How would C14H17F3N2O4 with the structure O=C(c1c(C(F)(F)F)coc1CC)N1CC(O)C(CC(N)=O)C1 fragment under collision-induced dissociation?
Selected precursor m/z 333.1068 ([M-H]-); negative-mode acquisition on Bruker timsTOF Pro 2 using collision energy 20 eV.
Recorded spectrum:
163.0500 7 | 188.0345 5 | 205.1143 4 | 212.0729 3 (C10H11FNO3-) | 245.0923 7 (C13H13N2O3-) | 248.0422 5
273.0863 100 (C12H12F3N2O2-) | 275.0822 8 (C14H12FN2O3-) | 293.0953 73 (C14H14FN2O4-) | 294.0940 3 | 333.1076 26 (C14H16F3N2O4-)
